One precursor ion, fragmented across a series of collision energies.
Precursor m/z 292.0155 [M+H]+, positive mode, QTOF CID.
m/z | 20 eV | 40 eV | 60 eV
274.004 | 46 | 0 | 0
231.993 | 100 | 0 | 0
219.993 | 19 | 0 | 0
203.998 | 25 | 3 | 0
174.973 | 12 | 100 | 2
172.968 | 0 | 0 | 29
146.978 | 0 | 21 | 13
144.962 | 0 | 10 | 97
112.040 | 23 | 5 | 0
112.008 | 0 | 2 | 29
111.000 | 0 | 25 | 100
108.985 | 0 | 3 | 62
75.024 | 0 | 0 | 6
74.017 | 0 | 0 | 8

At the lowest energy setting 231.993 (C9H8Cl2NO2+) is the base peak; at the highest, 111.000 (C6H4Cl+) is.
For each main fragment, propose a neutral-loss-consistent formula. 274.004 C11H10Cl2NO3+, 231.993 C9H8Cl2NO2+, 219.993 C8H8Cl2NO2+, 203.998 C8H8Cl2NO+, 174.973 C7H5Cl2O+, 146.978 C6H5Cl2+, 144.962 C6H3Cl2+, 112.040 C5H6NO2+
Elemental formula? C11H11Cl2NO4
Any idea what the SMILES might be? O=C(O)CCNC(=O)COc1ccc(Cl)cc1Cl
What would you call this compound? 3-[2-(2,4-dichlorophenoxy)acetamido]propanoic acid
